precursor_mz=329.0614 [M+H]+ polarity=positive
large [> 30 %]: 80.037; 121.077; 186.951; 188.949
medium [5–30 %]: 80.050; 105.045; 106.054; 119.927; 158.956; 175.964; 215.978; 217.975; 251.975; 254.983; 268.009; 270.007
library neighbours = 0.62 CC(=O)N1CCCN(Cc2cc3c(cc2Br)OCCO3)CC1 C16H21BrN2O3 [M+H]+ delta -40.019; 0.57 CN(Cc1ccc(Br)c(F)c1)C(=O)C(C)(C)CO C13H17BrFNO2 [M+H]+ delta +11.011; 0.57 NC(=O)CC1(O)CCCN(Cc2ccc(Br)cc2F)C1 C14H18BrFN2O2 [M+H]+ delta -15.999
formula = C12H17BrN4O2
rdbe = 6
smiles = COc1nc(N2CCC(CC(N)=O)CC2)ncc1Br
instrument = Bruker timsTOF Pro 2
collision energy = 60 eV
ccs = 166.0
